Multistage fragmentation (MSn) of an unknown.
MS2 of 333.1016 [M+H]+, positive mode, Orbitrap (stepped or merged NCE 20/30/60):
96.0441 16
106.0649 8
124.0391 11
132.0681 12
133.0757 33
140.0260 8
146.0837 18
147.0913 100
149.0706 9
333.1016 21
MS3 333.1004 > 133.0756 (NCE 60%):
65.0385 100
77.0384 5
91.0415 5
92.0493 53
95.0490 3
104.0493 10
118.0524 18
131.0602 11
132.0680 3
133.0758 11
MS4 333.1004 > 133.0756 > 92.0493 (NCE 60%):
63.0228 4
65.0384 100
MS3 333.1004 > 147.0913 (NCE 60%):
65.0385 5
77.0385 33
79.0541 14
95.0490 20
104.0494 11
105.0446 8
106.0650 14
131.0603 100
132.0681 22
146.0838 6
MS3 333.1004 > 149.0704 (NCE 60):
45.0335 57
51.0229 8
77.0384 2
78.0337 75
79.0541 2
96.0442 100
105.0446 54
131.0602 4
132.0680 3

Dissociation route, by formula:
C15H17N4O3S+ -(C7H8N2O3S)-> C8H9N2+ -(C2H3N)-> C6H6N+
C15H17N4O3S+ -(C6H6N2O3S)-> C9H11N2+
C15H17N4O3S+ -(C7H8N2O2S)-> C8H9N2O+
Which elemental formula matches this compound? C15H16N4O3S. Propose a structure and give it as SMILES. CN1c2ccccc2N(CCNC(=O)c2ccccn2)S1(=O)=O.
